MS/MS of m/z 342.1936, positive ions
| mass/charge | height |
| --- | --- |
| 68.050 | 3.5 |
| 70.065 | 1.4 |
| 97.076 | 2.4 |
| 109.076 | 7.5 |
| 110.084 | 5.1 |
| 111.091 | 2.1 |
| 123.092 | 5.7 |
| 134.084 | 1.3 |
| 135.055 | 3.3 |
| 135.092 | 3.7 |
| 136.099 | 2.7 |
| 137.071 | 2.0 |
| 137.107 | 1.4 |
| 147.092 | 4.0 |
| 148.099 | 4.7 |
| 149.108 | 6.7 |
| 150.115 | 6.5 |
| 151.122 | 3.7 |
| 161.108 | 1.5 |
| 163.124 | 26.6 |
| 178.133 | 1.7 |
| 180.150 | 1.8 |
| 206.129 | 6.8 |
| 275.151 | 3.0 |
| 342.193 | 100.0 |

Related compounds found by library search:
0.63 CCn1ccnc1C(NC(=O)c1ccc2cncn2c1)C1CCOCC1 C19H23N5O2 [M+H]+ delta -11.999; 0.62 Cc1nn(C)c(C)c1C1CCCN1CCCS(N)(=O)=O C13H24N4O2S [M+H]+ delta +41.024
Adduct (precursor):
[M+H]+
Neutral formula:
C18H23N5O2
Assign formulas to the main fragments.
206.129 C11H16N3O+; 163.124 C10H15N2+; 150.115 C9H14N2+; 149.108 C9H13N2+; 148.099 C9H12N2+; 123.092 C7H11N2+; 110.084 C6H10N2+; 109.076 C6H9N2+
Which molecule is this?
2-cyclopropyl-6-[3-(4,5-dimethyl-1H-imidazol-2-yl)piperidine-1-carbonyl]-3,4-dihydropyrimidin-4-one
Candidate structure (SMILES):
C1CC(c2nc(C)c(C)[nH]2)CN(C(=O)c2cc(=O)[nH]c(C3CC3)n2)C1
Instrument:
Bruker timsTOF Pro 2
CE:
stepped 20/40/60 eV
CCS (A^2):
185.9
